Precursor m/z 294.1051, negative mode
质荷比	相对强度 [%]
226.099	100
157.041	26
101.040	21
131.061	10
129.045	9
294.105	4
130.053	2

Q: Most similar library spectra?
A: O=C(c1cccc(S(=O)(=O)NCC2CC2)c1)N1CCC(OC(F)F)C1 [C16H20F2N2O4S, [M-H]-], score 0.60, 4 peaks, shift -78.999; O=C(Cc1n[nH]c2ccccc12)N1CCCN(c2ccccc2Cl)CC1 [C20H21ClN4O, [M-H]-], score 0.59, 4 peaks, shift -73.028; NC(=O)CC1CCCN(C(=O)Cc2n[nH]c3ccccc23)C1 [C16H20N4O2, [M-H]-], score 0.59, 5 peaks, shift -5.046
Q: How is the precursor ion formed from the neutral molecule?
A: [M-H]-
Q: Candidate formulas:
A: C11H19ClF5N (-0.8 ppm), C7H12F3N9O (+2.3 ppm), C14H15F2N3O2 (-2.9 ppm), C12H23ClNO3P (+6.7 ppm), C7H18ClN9S (+9.9 ppm); 30 CHNOPSFCl formulas within 10 ppm
Q: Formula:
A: C14H15F2N3O2
Q: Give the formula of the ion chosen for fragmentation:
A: C14H14F2N3O2-
Q: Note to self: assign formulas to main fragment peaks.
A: 226.099 C13H12N3O-, 157.041 C9H5N2O-, 131.061 C8H7N2-, 129.045 C8H5N2-
Q: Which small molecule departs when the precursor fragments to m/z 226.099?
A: CH2F2O
Q: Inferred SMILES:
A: O=C(Cc1n[nH]c2ccccc12)N1CCC(OC(F)F)C1
Q: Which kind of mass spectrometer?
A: Bruker timsTOF Pro 2
Q: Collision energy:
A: 20/40/60 eV combined
Q: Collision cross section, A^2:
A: 159.4
